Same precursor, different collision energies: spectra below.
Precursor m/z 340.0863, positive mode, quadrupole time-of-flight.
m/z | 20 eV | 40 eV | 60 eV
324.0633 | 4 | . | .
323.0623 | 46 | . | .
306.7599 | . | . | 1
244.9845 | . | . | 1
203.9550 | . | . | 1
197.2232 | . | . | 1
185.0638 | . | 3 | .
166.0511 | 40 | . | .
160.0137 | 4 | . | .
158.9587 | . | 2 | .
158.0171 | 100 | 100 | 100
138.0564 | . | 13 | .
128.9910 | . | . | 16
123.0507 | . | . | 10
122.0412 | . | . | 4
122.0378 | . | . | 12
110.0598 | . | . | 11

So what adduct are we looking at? [M+H]+. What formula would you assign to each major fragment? 323.0623 C15H13ClFN2O3+; 166.0511 C8H8NO3+; 158.0171 C7H6ClFN+; 128.9910 C6H3ClF+; 110.0598 C6H8NO+. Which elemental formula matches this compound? C15H15ClFN3O3. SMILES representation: C1(=O)CC(C(=O)NC2(C(N)=O)CC2)CN1c1ccc(Cl)c(F)c1.
